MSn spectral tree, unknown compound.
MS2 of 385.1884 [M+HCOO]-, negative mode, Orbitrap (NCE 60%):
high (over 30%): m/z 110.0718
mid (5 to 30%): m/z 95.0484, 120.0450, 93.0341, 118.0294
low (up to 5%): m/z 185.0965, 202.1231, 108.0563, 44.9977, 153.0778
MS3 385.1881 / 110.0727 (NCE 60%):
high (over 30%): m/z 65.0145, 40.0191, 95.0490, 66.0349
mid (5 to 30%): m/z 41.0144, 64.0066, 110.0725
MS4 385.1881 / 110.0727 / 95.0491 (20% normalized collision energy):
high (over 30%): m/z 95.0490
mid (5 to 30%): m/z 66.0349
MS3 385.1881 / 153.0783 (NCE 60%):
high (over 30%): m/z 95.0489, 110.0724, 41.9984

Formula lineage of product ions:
C20H25N4O4-, minus C15H17NO4 gives C5H8N3-, minus CH3 gives C4H5N3-
C20H25N4O4-, minus C14H16O3 gives C6H9N4O-
Based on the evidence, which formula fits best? C19H24N4O2
Connectivity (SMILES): Cc1cc(NC(=O)NC2CC3(CCCC3)Oc3ccccc32)n(C)n1
